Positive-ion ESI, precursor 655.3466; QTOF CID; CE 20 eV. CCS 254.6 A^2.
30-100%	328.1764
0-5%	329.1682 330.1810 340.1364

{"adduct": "[2M+H]+", "formula": "C17H21N5O2", "fragments": "328.1764 C17H22N5O2+"}
